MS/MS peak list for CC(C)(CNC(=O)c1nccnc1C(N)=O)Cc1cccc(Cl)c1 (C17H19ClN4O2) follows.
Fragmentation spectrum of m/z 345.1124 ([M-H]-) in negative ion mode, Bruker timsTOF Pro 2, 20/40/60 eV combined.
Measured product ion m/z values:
|| peak_mz || abundance (%) || Annotation ||
|| 79.030 || 8 || C4H3N2- ||
|| 122.036 || 6 || C5H4N3O- ||
|| 125.016 || 3 || C7H6Cl- ||
|| 302.107 || 100 || C16H17ClN3O- ||
|| 327.102 || 4 || C17H16ClN4O- ||
|| 345.112 || 17 || C17H18ClN4O2- ||
